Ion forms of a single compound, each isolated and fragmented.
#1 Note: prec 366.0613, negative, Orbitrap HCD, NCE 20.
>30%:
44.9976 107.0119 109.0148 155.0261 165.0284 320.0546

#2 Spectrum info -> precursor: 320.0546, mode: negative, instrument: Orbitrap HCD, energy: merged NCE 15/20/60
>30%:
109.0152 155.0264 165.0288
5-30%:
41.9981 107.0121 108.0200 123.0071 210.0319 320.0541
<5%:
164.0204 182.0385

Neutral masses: 321.0631 from 366.0613 as [M+HCOO]-; 321.0619 from 320.0546 as [M-H]-.
{"formula": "C13H12ClN5O3", "fragments": "from the [M-H]- precursor, 165.0288 C5H3N5O2-; 164.0204 C5H2N5O2-; 155.0264 C8H8ClO-; 109.0152 C3HN4O-", "smiles": "Cc1cc(OCc2nc(-c3nonc3N)no2)cc(C)c1Cl"}
